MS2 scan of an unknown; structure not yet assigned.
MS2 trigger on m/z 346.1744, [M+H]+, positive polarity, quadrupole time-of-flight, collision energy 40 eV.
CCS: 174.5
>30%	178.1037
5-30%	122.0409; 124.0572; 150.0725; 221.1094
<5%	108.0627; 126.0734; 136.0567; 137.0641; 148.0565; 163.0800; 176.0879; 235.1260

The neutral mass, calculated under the [M+H]+ assumption, is 346.1744 - 1.0073 = 345.1671 Da.
Formula: C16H22F3N3O2, +2.1 ppm, RDBE 6 (one of 48 candidates at 10 ppm).
Assigned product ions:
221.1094 C9H15F2N2O2+, loss of C7H8FN
176.0879 C8H12F2NO+, loss of C8H11FN2O
136.0567 C5H8F2NO+, loss of C11H15FN2O
124.0572 C4H8F2NO+, loss of C12H15FN2O
122.0409 C4H6F2NO+, loss of C12H17FN2O
Fragment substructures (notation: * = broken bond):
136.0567 *CCN(CC(F)F)C(*)=O
124.0572 *N(CCO)CC(F)F
122.0409 *N(CCO)CC(F)F
These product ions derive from O=C(NC1CCCN(c2ccccc2F)C1)N(CCO)CC(F)F, molecular formula C16H22F3N3O2.
Closely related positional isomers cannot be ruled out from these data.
